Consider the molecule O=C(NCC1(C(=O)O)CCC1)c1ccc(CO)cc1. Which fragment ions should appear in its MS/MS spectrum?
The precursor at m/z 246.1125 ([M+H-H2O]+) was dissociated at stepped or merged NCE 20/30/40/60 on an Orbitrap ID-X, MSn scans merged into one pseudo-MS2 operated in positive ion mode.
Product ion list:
51.0229: I = 6, 63.0228: I = 31, 77.0385: I = 7, 79.0540: I = 10, 89.0384: I = 100, 95.0490: I = 13, 107.0489: I = 8, 125.0595: I = 3, 135.0439: I = 93, 218.1179: I = 10, 246.1128: I = 11
